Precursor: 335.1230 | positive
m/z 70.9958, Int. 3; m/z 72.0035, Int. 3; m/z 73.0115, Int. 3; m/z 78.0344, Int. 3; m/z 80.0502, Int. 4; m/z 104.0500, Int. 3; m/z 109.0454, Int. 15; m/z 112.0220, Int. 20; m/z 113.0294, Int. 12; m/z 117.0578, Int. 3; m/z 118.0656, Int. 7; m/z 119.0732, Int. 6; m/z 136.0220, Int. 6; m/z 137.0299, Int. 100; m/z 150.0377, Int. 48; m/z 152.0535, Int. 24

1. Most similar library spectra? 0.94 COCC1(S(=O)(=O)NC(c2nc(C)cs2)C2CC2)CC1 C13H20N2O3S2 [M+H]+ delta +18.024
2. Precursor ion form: [M+H]+
3. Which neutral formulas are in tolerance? C17H19FN2O2S (+1.8 ppm), C17H22N2OS2 (-4.9 ppm), C11H19ClF4N4O (-7.9 ppm), C13H15FN8S (+9.8 ppm); 77 CHNOPSFCl formulas within 10 ppm
4. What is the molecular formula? C17H19FN2O2S
5. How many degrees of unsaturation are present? 9
6. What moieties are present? amide; methoxy; benzene ring; thiazole; aryl fluoride
7. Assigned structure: COc1ccc(F)cc1CC(=O)NC(c1nc(C)cs1)C1CC1
8. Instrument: Bruker timsTOF Pro 2
9. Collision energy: 60 eV
10. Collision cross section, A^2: 175.1
